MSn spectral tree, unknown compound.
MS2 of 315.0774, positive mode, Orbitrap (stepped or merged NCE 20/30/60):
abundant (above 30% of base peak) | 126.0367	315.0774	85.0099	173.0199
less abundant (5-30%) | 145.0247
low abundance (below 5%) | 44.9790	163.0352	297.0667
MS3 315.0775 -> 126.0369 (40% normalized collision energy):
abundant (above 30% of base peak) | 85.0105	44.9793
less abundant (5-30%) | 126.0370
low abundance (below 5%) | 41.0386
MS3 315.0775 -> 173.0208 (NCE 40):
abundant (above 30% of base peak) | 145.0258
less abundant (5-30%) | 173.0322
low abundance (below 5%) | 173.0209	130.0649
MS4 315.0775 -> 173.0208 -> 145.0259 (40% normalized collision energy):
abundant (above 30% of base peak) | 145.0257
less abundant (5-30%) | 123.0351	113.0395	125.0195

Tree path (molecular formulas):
C14H14F3N2OS+ -(C8H6F3NO)-> C6H8NS+
C14H14F3N2OS+ -(C6H10N2S)-> C8H4F3O+ -(CO)-> C7H4F3+
ADDUCT: [M+H]+
FORMULA: C14H13F3N2OS
SMILES: Cc1nc(CCNC(=O)c2ccc(C(F)(F)F)cc2)cs1
